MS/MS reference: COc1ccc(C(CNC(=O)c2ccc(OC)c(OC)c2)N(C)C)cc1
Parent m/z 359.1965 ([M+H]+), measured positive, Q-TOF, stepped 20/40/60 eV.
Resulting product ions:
mz,intensity,formula
77.0389,8,C6H5+
79.0545,3,C6H7+
94.0417,4,C6H6O+
109.0652,3,C7H9O+
122.0366,5,C7H6O2+
137.0602,11,C8H9O2+
165.0553,100,C9H9O3+
314.1391,28,C18H20NO4+
